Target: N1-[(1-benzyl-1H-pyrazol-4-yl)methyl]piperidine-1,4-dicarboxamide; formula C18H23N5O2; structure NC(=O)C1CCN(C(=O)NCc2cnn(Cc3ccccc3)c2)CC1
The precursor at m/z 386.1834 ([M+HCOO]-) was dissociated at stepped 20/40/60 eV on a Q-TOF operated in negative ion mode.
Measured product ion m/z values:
mz,RelativeIntensity
340.0878,37
308.1571,84
251.1118,78
250.1067,51
250.1017,46
142.0863,226
127.0879,1000
117.0474,130
79.0171,71
Ion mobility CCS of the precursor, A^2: 200.8
